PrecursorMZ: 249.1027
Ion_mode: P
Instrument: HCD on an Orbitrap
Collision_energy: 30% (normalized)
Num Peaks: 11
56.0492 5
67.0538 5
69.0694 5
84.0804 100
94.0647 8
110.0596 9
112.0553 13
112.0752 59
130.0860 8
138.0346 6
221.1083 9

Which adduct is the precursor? [M+H-H2O]+. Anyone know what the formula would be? C13H15FN2O3. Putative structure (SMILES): O=C(O)C1CCCN(C(=O)Nc2ccccc2F)C1.
